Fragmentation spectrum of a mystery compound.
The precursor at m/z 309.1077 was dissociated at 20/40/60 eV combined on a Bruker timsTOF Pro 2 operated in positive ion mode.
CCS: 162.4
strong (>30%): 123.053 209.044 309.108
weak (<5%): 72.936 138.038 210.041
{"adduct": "[M+Na]+", "neutral_mass": "286.1178", "precursor_ion": "C13H14N6NaO2+", "formula": "C13H14N6O2", "groups": "lactam; urea; pyridine; piperazine; pyrazole", "smiles": "O=C1CN(C(=O)Nc2cccnc2-n2cccn2)CCN1"}
